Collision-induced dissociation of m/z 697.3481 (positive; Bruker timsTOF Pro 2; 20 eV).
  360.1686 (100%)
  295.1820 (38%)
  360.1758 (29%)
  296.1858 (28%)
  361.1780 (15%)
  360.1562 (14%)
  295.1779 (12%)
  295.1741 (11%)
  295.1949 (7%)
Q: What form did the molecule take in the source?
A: [2M+Na]+
Q: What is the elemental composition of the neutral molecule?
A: C20H23N3O2
Q: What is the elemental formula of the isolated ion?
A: C40H46N6NaO4+
Q: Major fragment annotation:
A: 360.1686 C20H23N3NaO2+; 295.1820 C19H23N2O+
Q: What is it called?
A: N-benzyl-2-(5-oxo-1,4-diazepan-1-yl)-N-phenylacetamide
Q: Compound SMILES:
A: O=C1CCN(CC(=O)N(Cc2ccccc2)c2ccccc2)CCN1
